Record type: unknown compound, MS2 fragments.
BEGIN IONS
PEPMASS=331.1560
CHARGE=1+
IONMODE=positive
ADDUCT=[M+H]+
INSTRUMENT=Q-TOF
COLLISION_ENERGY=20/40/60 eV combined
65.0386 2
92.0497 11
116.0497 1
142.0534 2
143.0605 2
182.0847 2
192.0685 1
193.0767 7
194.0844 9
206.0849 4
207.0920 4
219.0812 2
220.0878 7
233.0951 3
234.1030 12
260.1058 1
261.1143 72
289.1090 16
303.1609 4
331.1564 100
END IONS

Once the [M+H]+ adduct is accounted for, M = 331.1560 - 1.0073 = 330.1487 Da.
How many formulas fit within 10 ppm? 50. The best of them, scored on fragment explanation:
C20H18N4O +2.0 ppm, 99%
C12H19F5N4O +2.5 ppm, 82%
C10H16F2N10O +3.2 ppm, 97%
C12H22N6O3S +4.0 ppm, 92%
C13H15FN10 +6.7 ppm, 83%
Tie-break: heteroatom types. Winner C20H18N4O (+2.0 ppm, RDBE 14); runner-up C10H16F2N10O needs more element kinds.
Main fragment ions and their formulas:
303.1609 C19H19N4+, loss of carbon monoxide (CO)
289.1090 C17H13N4O+, loss of propene (C3H6)
261.1143 C16H13N4+, loss of C4H6O
207.0920 C14H11N2+, loss of C6H8N2O
206.0849 C14H10N2+, loss of C6H9N2O
194.0844 C13H10N2+, loss of C7H9N2O
193.0767 C13H9N2+, loss of C7H10N2O
With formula C20H18N4O, the structure that explains the spectrum is CCCn1c(-c2ccc(Oc3cnccn3)cc2)nc2ccccc21.
